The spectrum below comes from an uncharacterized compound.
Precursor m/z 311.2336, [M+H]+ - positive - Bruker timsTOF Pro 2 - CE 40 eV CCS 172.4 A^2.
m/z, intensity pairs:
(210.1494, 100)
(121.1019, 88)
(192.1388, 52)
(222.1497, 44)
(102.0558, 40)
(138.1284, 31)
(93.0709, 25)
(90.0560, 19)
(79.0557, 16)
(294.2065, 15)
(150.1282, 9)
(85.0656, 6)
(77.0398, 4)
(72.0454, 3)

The [M+H]+ assignment implies a neutral mass of 311.2336 - 1.0073 = 310.2263 Da.
Against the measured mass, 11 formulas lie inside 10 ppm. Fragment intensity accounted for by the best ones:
C17H30N2O3 +2.2 ppm, 95%
C11H31N6O2P +5.5 ppm, 62%
C10H27FN8O2 +7.2 ppm, 71%
We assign C17H30N2O3, which fits the MS/MS peaks best (+2.2 ppm; RDBE = 4).
Major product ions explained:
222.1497 C13H20NO2+, loss of C4H11NO
210.1494 C12H20NO2+, loss of C5H11NO
192.1388 C12H18NO+, loss of C5H13NO2
138.1284 C9H16N+, loss of C8H15NO3
121.1019 C9H13+, loss of C8H18N2O3
102.0558 C4H8NO2+, loss of C13H23NO
93.0709 C7H9+, loss of C10H22N2O3
Cleavage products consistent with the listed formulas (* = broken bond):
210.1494 *OCCC(=O)NC1C2CCCC1CC(*)C2
192.1388 *CCC(=O)NC1C2CCCC1CC(*)C2
138.1284 *C1C2CCCC1CC(N)C2
121.1019 *C1CC2CCCC(C1)C2*
The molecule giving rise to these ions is NC1CC2CCCC(C1)C2NC(=O)CCOC1CCOCC1 (C17H30N2O3).
